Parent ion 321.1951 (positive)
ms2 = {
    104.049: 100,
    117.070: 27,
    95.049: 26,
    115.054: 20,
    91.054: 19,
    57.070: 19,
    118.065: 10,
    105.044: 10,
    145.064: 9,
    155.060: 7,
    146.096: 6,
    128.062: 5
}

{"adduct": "[M+H]+", "candidate_formulas": "C13H28N4O3S (-1.2 ppm), C11H22F2N8O (-2.0 ppm), C21H24N2O (-3.2 ppm), C15H29ClN2O3 (+3.6 ppm), C14H29N2O4P (+4.2 ppm); 9 CHNOPSFCl formulas within 5 ppm", "formula": "C21H24N2O", "diagnostic_ions": "91.054 = benzyl/tropylium, 57.070 = butyl cation", "rdbe": "11", "groups": "amide; benzene ring", "smiles": "CC(C)CC(=NNC(=O)C1CC1c1ccccc1)c1ccccc1", "instrument": "Orbitrap ID-X", "collision_energy": "NCE 60"}
